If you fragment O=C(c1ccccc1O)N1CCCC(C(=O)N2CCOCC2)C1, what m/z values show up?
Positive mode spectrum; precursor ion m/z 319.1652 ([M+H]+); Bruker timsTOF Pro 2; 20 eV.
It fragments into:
strong (>30%): 199.145 [C10H19N2O2+] 319.166 [C17H23N2O4+]
medium (5-30%): 121.029 [C7H5O2+] 232.097 [C13H14NO3+]
weak (<5%): 112.076 [C6H10NO+]
